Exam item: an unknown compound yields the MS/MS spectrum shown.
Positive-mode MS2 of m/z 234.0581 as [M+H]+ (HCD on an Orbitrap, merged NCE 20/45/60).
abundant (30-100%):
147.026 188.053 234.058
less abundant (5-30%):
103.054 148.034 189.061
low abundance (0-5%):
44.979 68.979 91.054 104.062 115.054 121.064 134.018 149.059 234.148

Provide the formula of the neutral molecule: C12H11NO2S
Candidate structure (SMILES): Cc1nc(-c2ccc(CC(=O)O)cc2)cs1
